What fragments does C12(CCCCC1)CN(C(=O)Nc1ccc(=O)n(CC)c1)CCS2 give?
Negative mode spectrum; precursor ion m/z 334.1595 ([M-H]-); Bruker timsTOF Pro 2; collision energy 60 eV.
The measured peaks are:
strong (>30%): 108.0330 [C5H4N2O-]
medium (5-30%): 135.0201 [C6H3N2O2-] 137.0722 [C7H9N2O-]
weak (<5%): 110.0979 [C7H12N-]
Collision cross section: 187.2
